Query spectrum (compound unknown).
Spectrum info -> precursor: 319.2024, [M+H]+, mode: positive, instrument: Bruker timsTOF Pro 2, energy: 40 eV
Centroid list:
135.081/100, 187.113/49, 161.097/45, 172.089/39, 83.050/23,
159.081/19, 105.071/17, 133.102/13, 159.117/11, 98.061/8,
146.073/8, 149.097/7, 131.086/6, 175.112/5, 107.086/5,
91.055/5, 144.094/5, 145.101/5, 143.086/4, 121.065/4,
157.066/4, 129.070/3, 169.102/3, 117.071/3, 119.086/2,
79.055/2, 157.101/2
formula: C18H26N2O3
smiles: Cc1ccc(CNC(=O)C2CCNC2)c(OCC2CCOC2)c1
